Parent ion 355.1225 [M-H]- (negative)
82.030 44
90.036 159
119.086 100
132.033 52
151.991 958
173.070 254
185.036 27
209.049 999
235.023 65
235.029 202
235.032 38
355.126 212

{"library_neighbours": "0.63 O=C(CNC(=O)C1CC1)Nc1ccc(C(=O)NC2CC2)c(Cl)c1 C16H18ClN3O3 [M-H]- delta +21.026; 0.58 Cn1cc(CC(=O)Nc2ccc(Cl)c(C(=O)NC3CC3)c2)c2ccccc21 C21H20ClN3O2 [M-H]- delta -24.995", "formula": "C20H21ClN2O2", "smiles": "c1cccc(C(CC)C(=O)Nc2ccc(C(=O)NC3CC3)c(Cl)c2)c1", "instrument": "Bruker timsTOF Pro 2", "collision_energy": "40 eV", "ccs": "196.3"}
